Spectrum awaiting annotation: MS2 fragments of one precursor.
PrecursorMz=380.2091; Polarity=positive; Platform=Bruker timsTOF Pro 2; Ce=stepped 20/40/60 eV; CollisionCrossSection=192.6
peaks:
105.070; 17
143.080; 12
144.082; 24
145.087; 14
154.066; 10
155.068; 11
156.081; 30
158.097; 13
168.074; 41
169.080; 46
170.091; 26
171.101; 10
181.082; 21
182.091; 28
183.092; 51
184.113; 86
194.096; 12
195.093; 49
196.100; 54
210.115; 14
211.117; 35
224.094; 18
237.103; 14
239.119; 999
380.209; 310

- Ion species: [M+H]+
- Neutral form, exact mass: 379.2008
- Peak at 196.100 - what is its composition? C13H12N2+
- Which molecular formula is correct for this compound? C21H25N5O2
- Calculate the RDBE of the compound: 12
- Deduced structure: Cc1ccc(-n2nc(C(=O)N(C)CCc3noc(C)n3)c3c2CCC3)c(C)c1
